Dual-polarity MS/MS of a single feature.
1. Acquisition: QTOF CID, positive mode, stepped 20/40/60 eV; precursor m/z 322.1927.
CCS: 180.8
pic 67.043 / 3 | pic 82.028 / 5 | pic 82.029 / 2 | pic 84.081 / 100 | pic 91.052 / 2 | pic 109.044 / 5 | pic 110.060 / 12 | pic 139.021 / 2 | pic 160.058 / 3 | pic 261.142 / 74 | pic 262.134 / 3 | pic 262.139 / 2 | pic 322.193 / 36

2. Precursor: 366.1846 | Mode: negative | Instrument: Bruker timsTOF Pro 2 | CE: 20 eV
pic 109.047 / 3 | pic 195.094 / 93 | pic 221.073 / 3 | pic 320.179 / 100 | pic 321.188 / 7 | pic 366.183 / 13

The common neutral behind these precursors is 321.1854 from 322.1927 as [M+H]+; 321.1864 from 366.1846 as [M+HCOO]-.
{"formula": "C17H24FN3O2", "fragments": "from the [M+HCOO]- precursor, 320.179 C17H23FN3O2-; 221.073 C11H10FN2O2-; 195.094 C10H12FN2O-", "smiles": "CC1CCCC1NC(=O)NCCNC(=O)Cc1ccc(F)cc1"}
